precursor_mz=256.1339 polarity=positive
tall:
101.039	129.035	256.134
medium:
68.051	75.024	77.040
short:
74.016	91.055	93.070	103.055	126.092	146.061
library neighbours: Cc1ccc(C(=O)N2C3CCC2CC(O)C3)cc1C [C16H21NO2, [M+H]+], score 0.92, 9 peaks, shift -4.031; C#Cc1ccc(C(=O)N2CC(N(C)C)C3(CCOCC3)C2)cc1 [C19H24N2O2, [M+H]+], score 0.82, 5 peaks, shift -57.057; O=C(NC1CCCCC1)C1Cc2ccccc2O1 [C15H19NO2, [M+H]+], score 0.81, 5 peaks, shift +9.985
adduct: [M+H]+
formula: C16H17NO2
fragments: 129.035 C9H5O+, 126.092 C7H12NO+, 103.055 C8H7+, 101.039 C8H5+, 91.055 C7H7+, 77.040 C6H5+, 75.024 C6H3+, 68.051 C4H6N+
smiles: C#Cc1ccc(C(=O)N2C3CCC2CC(O)C3)cc1
instrument: Bruker timsTOF Pro 2
collision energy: 20/40/60 eV combined
ccs: 160.6
